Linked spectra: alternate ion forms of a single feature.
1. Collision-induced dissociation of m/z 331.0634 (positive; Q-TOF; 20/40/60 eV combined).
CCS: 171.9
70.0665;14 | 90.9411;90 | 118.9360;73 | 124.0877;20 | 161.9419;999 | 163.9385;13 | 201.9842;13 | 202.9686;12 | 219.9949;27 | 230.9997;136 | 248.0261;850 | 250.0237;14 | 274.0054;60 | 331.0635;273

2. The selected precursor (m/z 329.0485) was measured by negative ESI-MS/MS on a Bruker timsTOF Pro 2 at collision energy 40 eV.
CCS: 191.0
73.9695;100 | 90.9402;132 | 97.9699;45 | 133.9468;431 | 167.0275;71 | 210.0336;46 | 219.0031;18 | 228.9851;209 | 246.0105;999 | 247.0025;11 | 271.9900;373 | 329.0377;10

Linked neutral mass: 330.0561 from 331.0634 as [M+H]+, 330.0558 from 329.0485 as [M-H]-
formula	C12H15ClN4O3S
fragments	from the [M+H]+ precursor, 274.0054 C9H9ClN3O3S+; 248.0261 C8H11ClN3O2S+; 230.9997 C8H8ClN2O2S+; 161.9419 C4HClNO2S+; 118.9360 C3ClOS+
smiles	O=C(NC1CC1)NC1CCN(C(=O)c2snc(O)c2Cl)C1
